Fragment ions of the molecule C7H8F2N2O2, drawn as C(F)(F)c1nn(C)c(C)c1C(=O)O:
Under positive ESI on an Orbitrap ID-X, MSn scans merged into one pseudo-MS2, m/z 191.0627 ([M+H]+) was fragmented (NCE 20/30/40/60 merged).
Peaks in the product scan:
ABUNDANT (above 30% of base peak): 151.050 / 56.049 | LESS ABUNDANT (5-30%): 191.063 / 123.055 | LOW ABUNDANCE (below 5%): 52.031
